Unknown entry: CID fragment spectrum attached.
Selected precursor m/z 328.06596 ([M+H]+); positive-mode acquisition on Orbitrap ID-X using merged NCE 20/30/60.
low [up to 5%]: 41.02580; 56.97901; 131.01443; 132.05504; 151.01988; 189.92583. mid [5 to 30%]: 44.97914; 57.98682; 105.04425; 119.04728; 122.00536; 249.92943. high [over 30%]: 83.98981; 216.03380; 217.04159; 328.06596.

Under [M+H]+, neutral M equals 328.06596 - 1.0073 = 327.0587 Da.
Elemental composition C15H10FN5OS (-1.0 ppm, RDBE 13), picked from 37 formulas within 5 ppm.
Formulas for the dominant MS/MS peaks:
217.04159 C9H7N5S+, loss of C6H4FO
216.03380 C9H6N5S+, loss of C6H5FO
Which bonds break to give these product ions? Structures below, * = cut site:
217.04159 *Cc1nnc2sc(-c3cccnc3)nn12
216.03380 *Cc1nnc2sc(-c3cccnc3)nn12
The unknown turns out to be 4-fluorophenyl [6-(3-pyridinyl)[1,2,4]triazolo[3,4-b][1,3,4]thiadiazol-3-yl]methyl ether; its formula is C15H10FN5OS and its SMILES is Fc1ccc(OCc2nnc3sc(-c4cccnc4)nn23)cc1.
